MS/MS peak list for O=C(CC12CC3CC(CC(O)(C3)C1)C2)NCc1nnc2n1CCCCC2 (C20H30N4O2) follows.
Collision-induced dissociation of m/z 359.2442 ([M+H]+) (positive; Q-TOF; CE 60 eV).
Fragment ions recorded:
150.1032:100[C8H12N3+] 167.1298:66[C8H15N4+] 138.1032:45[C7H12N3+] 96.0560:9[C4H6N3+] 105.0703:9[C8H9+] 91.0546:7[C7H7+] 93.0701:6[C7H9+] 96.0813:6 193.1084:6[C9H13N4O+] 147.1170:4[C11H15+] 119.0864:4[C9H11+] 107.0856:3[C8H11+] 95.0491:2[C6H7O+]
CCS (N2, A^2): 181.4
